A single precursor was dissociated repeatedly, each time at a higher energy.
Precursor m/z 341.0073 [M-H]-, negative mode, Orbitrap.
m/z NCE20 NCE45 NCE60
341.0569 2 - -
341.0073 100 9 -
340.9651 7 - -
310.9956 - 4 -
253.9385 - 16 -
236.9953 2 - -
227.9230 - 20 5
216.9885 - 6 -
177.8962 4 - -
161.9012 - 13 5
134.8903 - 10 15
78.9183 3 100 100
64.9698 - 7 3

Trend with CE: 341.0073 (C12H14BrN4OS-) dominant early, 78.9183 (Br-) dominant late.
Suggest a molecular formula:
C12H15BrN4OS
Structure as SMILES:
Brc1cc2ncnc(NCCN3CCOCC3)c2s1
Putative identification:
6-bromo-N-[2-(morpholin-4-yl)ethyl]thieno[3,2-d]pyrimidin-4-amine
